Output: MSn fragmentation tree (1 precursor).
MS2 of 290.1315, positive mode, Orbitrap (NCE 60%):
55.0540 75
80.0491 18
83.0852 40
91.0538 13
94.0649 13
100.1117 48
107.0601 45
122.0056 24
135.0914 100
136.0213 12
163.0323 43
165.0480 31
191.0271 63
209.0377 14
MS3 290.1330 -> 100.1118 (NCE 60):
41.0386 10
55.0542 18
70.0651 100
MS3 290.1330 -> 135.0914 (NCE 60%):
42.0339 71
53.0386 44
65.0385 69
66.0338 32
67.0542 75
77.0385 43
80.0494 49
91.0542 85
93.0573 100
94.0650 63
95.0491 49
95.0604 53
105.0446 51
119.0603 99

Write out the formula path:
C15H20N3OS+ -(C9H6N2OS)-> C6H14N+
C15H20N3OS+ -(C7H9NOS)-> C8H11N2+
{"adduct": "[M+H-H2O]+", "formula": "C15H21N3O2S", "smiles": "Cc1nc(-c2c[nH]c(C(=O)NC(C)(C)C(C)(C)O)c2)cs1"}
